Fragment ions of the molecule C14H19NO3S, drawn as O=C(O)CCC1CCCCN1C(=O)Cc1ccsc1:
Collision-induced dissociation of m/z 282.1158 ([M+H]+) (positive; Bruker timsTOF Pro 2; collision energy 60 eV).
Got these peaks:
67.0548 | 2 / 79.0551 | 6 / 81.0707 | 11 / 84.0455 | 17 / 94.0659 | 2 / 95.0859 | 4 / 96.0814 | 4 / 97.0111 | 100 / 112.0761 | 2 / 122.0969 | 7 / 138.0920 | 14 / 140.1076 | 92
CCS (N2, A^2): 161.3
